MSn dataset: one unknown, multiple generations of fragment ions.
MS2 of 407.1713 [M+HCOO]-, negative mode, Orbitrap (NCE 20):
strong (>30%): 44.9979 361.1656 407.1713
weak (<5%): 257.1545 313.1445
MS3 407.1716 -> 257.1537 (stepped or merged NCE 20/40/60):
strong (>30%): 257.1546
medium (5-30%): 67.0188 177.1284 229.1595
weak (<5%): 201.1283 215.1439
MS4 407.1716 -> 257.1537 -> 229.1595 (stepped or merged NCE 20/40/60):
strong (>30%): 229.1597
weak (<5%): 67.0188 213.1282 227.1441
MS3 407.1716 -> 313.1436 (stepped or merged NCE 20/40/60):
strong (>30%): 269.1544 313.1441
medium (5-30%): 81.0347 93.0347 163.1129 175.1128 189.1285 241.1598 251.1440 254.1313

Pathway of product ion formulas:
C21H27O8- -(C4H6O6)-> C17H21O2- -(CO)-> C16H21O-
C21H27O8- -(C2H6O4)-> C19H21O4-
Molecular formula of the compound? C20H26O6. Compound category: Prenol lipids. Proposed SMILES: C=C1C(=O)C23CC1CC(O)C2C12COC(O)C1C(C)(C)CCC2OC3=O. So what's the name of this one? Nodosin. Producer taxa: Isodon sculponeatus, Isodon japonicus, Isodon nervosus, Isodon longitubus, among others.
